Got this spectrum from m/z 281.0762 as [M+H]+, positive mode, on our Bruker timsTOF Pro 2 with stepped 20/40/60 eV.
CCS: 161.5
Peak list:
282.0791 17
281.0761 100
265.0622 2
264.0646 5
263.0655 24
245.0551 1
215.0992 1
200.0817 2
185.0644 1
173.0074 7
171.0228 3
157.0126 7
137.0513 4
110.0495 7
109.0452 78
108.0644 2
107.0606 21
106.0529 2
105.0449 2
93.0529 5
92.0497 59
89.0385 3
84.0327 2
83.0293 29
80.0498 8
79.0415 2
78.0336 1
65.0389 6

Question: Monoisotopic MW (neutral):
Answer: 280.0682
Question: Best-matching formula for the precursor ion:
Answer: C13H14FN2O2S+
Question: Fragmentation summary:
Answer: 263.0655 C13H12FN2OS+, 173.0074 C7H6FO2S+, 171.0228 C6H7N2O2S+, 157.0126 C7H6FOS+, 109.0452 C7H6F+, 107.0606 C6H7N2+, 92.0497 C6H6N+, 80.0498 C5H6N+
Question: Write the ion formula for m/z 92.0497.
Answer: C6H6N+
Question: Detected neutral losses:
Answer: H2O (water) to 263.0655
Question: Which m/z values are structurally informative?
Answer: 109.0452 = fluorobenzyl
Question: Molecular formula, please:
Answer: C13H13FN2O2S
Question: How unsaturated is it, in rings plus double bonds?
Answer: 8
Question: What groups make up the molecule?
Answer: sulfonamide, benzene ring, pyridine, aryl fluoride
Question: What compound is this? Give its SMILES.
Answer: Cc1cc(S(=O)(=O)NCc2ccccn2)ccc1F
Question: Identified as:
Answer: 4-fluoro-3-methyl-N-[(pyridin-2-yl)methyl]benzene-1-sulfonamide
